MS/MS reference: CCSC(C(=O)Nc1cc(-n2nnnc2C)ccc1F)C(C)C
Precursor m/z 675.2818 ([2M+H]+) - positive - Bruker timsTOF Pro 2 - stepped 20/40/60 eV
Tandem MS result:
MZ	Relative intensity	Ion
117.073	13	C6H13S+
117.077	9
295.128	7
338.144	100	C15H21FN5OS+
CCS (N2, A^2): 272.4
